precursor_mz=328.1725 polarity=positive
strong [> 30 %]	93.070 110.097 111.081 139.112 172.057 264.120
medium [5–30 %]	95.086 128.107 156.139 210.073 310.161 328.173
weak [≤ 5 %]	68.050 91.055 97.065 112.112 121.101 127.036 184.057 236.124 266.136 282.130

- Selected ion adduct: [M+H]+
- Neutral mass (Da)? 327.1646
- Which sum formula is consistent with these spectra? C17H23F2NO3
- To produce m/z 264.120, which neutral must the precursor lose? C2H8O2
- Structural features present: amide, alcohol, benzene ring, aryl fluoride
- Please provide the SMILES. CCOC1CC(O)(CNC(=O)Cc2c(F)cccc2F)C1(C)C
- Instrument: Bruker timsTOF Pro 2
- Collision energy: 20 eV
- CCS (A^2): 172.9
